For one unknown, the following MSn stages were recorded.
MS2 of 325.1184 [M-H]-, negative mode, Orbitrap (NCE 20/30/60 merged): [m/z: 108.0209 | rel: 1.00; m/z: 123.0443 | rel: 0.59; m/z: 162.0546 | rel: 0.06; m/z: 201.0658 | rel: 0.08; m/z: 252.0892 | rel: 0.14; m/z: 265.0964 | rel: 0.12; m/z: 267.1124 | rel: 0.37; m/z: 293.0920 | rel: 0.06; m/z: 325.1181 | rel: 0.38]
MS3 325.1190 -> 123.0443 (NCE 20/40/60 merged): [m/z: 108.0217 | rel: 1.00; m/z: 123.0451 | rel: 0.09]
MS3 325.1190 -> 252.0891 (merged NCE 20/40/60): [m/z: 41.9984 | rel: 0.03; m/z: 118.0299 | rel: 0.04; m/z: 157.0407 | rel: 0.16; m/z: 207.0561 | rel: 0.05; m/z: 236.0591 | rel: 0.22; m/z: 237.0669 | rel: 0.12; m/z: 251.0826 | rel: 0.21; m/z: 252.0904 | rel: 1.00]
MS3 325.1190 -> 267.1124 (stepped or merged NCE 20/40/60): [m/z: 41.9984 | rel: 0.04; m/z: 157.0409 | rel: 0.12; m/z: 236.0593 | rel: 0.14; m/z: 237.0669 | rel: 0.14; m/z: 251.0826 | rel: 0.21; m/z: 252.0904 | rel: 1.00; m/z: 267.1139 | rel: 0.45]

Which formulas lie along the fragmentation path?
C18H17N2O4- -(C11H10N2O2)-> C7H7O2-
C18H17N2O4- -(C3H5O2)-> C15H12N2O2-
C18H17N2O4- -(C2H2O2)-> C16H15N2O2-
Formula: C18H18N2O4
Smiles: COc1ccccc1OCC(=O)Nc1ccc2c(c1)CC(=O)N2C
